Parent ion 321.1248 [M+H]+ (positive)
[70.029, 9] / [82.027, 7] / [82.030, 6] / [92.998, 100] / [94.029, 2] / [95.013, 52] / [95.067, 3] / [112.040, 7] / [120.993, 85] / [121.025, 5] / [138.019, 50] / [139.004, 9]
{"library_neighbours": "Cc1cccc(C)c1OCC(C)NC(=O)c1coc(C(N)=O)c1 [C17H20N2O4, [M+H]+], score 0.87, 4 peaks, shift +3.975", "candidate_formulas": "C16H17FN2O4 (+0.9 ppm), C12H24F3O2PS (-3.6 ppm), C9H22FN2O7P (+8.3 ppm); 59 CHNOPSFCl formulas within 10 ppm", "formula": "C16H17FN2O4", "smiles": "CCC(CNC(=O)c1coc(C(N)=O)c1)Oc1cccc(F)c1", "instrument": "Bruker timsTOF Pro 2", "collision_energy": "60 eV", "ccs": "247.8"}
